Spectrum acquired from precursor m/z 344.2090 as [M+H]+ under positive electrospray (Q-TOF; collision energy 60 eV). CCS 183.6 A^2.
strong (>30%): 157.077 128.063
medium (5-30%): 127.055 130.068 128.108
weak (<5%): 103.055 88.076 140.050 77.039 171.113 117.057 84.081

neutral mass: 343.2008
precursor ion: C18H26N5O2+
fragments: 157.077 C10H9N2+; 128.108 C7H14NO+
formula: C18H25N5O2
rdbe: 9
groups: tertiary amine, urea, benzene ring, morpholine, pyrazole
smiles: CC(CNC(=O)NCc1ccc(-c2ccn[nH]2)cc1)N1CCOCC1
